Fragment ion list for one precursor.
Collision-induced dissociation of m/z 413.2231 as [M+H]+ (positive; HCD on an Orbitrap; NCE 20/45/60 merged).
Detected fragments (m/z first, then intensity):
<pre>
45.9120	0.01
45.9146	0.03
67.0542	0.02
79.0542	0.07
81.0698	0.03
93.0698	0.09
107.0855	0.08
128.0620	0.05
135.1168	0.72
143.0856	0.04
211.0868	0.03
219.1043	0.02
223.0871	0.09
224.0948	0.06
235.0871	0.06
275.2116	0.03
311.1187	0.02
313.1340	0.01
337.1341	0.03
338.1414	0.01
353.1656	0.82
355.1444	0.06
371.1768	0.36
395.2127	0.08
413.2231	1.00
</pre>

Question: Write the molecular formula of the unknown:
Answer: C27H28N2O2
Question: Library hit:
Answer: (E)-LHF-535
Question: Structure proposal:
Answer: CC(C)Oc1ccc(-n2cnc3cc(C=Cc4ccc(C(C)(C)O)cc4)ccc32)cc1
